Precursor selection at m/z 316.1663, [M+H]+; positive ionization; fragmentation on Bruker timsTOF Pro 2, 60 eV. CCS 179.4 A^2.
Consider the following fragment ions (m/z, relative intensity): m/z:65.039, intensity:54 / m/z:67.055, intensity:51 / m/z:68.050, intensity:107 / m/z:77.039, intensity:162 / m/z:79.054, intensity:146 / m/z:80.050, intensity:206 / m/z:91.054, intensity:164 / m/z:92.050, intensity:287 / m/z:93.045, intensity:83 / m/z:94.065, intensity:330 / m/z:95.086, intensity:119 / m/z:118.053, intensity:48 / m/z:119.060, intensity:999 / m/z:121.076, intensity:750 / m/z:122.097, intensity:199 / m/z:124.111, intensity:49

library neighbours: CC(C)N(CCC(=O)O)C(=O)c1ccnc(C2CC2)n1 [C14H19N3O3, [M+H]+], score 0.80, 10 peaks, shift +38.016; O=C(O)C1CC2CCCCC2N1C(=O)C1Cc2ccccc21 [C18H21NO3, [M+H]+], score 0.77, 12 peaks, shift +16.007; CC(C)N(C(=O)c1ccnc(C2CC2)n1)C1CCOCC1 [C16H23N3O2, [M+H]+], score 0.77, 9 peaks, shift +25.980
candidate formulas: C17H21N3O3 (+2.3 ppm), C16H26ClNO3 (-3.5 ppm), C13H25F3NO2P (+4.8 ppm), C9H26ClN7OS (-5.7 ppm), C14H25N3O3S (-8.4 ppm); 34 CHNOPSFCl formulas within 10 ppm
formula: C17H21N3O3
rdbe: 9
smiles: O=C(c1ccnc(C2CC2)n1)N1CC2CCCCC2(C(=O)O)C1
name: rac-(3aR,7aR)-2-(2-cyclopropylpyrimidine-4-carbonyl)-octahydro-1H-isoindole-3a-carboxylic acid
